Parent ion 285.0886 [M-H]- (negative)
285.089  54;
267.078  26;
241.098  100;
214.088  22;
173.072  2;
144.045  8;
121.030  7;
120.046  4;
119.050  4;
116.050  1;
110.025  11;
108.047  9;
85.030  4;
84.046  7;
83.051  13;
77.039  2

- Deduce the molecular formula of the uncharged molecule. C15H14N2O4
- Fragment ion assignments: 267.078 C15H11N2O3-, 241.098 C14H13N2O2-, 214.088 C13H12NO2-, 144.045 C9H6NO-, 110.025 C5H4NO2-, 108.047 C6H6NO-, 84.046 C4H6NO-, 83.051 C5H7O-
- Neutral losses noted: H2O (water) to 267.078; CO2 (carbon dioxide) to 241.098
- Predicted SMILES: O=C(O)C1CC1C(=O)NCc1coc(-c2ccccc2)n1
- Instrument: Bruker timsTOF Pro 2
- CE: 20/40/60 eV combined
- Collision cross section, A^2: 172.9
